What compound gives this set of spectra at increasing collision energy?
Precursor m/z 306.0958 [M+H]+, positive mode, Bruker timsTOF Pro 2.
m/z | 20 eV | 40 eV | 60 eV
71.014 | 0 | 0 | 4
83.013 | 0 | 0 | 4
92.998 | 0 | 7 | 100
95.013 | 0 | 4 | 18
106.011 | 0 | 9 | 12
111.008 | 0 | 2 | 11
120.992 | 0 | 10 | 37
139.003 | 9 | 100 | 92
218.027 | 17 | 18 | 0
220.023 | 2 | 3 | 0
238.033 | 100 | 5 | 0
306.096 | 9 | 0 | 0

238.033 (C8H7F3NO4+) is most intense at low collision energy but is overtaken by 92.998 (C5HO2+) at high collision energy.
Which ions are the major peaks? 238.033 C8H7F3NO4+, 218.027 C8H6F2NO4+, 139.003 C6H3O4+, 120.992 C6HO3+, 111.008 C5H3O3+, 106.011 C3H2F2NO+, 95.013 C5H3O2+, 92.998 C5HO2+
Empirical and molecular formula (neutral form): C13H14F3NO4
Output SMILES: O=C(O)c1coc(C(=O)N(CC2CCC2)CC(F)(F)F)c1
Molecule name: 5-[(cyclobutylmethyl)(2,2,2-trifluoroethyl)carbamoyl]furan-3-carboxylic acid
